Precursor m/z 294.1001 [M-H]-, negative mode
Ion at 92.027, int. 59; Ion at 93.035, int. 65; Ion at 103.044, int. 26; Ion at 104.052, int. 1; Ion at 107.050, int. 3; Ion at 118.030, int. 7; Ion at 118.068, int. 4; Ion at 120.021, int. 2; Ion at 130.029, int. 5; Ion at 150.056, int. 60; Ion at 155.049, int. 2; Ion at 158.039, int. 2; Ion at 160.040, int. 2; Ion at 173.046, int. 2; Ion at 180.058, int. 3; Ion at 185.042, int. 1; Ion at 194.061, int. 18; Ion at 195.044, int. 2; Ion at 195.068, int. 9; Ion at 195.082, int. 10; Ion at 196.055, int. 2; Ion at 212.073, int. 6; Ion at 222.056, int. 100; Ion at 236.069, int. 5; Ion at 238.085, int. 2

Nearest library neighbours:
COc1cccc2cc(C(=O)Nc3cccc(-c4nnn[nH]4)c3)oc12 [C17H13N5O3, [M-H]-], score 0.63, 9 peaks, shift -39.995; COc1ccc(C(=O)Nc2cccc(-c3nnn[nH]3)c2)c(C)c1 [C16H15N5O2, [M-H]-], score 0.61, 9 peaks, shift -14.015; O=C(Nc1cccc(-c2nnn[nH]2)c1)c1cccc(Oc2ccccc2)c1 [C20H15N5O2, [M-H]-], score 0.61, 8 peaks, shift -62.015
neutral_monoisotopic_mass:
295.1069
Identify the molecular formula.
C15H13N5O2
Exercise: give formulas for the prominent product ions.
194.061 C13H8NO-; 150.056 C8H8NO2-; 118.030 C7H4NO-; 103.044 C7H5N-; 93.035 C6H5O-
Inferred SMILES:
COc1cccc(C(=O)Nc2ccc(-c3nnn[nH]3)cc2)c1
Instrument:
Bruker timsTOF Pro 2
Which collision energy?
40 eV
Collision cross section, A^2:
172.9
